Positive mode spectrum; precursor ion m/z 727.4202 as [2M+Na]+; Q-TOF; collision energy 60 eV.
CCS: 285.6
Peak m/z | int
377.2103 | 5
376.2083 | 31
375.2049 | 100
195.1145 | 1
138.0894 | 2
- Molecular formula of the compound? C22H28N2O2
- Assign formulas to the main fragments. 375.2049 C22H28N2NaO2+
- Total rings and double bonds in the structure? 10
- Please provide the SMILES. Cc1cccc(C(NC(=O)N2CCC(CO)CC2)c2cccc(C)c2)c1
